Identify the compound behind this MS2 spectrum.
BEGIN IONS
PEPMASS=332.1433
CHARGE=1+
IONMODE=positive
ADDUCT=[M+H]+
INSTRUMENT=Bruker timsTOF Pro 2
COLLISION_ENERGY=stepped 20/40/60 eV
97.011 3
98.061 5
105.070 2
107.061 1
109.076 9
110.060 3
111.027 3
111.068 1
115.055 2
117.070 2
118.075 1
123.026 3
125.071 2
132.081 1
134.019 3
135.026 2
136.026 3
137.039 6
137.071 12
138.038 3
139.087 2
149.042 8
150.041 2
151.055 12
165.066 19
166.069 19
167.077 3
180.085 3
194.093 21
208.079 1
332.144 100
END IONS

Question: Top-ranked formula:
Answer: C17H21N3O2S
Question: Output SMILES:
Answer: CCC1c2ccsc2CCN1C(=O)Cn1cnc(C)c(C)c1=O
Question: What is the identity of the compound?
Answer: 3-(2-{4-ethyl-4H,5H,6H,7H-thieno[3,2-c]pyridin-5-yl}-2-oxoethyl)-5,6-dimethyl-3,4-dihydropyrimidin-4-one
